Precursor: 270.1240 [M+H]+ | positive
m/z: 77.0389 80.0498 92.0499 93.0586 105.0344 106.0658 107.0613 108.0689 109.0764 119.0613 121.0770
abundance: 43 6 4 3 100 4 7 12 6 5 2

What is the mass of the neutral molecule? 269.1164
Formulas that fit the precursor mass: C15H15N3O2 (+1.1 ppm), C8H15N9S (-1.4 ppm), C10H18F3N3S (-2.3 ppm), C13H20NO3P (-5.0 ppm); 20 CHNOPSFCl formulas within 10 ppm
Assigned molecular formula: C15H15N3O2
State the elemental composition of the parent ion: C15H16N3O2+
Which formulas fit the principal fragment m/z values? 119.0613 C7H7N2+, 109.0764 C6H9N2+, 108.0689 C6H8N2+, 107.0613 C6H7N2+, 106.0658 C7H8N+, 105.0344 C7H5O+, 80.0498 C5H6N+, 77.0389 C6H5+
Name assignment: 2-(phenylformamido)-N-[(pyridin-4-yl)methyl]acetamide
Proposed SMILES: O=C(CNC(=O)c1ccccc1)NCc1ccncc1
MS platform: Bruker timsTOF Pro 2
CE: 40 eV
Collision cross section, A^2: 167.5
